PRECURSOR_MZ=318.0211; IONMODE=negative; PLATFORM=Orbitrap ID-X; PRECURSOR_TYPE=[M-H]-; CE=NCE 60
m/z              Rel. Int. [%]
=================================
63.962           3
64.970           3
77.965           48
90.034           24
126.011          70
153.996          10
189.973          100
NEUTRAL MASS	319.0281
PRECURSOR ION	C12H13ClNO5S-
FRAGMENTS	189.973 C6H5ClNO2S-, 153.996 C6H4NO2S-, 90.034 C6H4N-, 77.965 NO2S-
FORMULA	C12H14ClNO5S
RDBE	6
GROUPS	carboxylic acid; alcohol; sulfonamide; benzene ring; piperidine; aryl chloride
SMILES	O=C(O)C1(O)CCCN(S(=O)(=O)c2ccccc2Cl)C1
